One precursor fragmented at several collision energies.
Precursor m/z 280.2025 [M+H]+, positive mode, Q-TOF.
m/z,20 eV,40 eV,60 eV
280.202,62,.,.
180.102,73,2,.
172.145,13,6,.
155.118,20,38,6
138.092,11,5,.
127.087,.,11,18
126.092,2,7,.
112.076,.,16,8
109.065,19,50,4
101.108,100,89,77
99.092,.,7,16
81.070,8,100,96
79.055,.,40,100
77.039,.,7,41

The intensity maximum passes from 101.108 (C5H13N2+) at low energy to 79.055 (C6H7+) at high energy.
Q: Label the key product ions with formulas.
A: 180.102 C10H14NO2+, 172.145 C8H18N3O+, 155.118 C8H15N2O+, 138.092 C8H12NO+, 127.087 C6H11N2O+, 112.076 C6H10NO+, 109.065 C7H9O+, 101.108 C5H13N2+
Q: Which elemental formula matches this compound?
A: C15H25N3O2
Q: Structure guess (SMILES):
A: CN1CCN(C(=O)CCNC(=O)C2CC2C2CC2)CC1
